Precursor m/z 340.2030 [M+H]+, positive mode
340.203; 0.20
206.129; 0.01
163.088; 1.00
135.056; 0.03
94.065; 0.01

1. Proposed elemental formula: C20H25N3O2
2. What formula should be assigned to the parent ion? C20H26N3O2+
3. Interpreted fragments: 163.088 C9H11N2O+
4. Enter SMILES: Cn1nc(C(=O)N2CCOC(Cc3ccccc3)C2)c2c1CCCC2
5. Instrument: Bruker timsTOF Pro 2
6. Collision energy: 20/40/60 eV combined
7. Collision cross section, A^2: 177.0
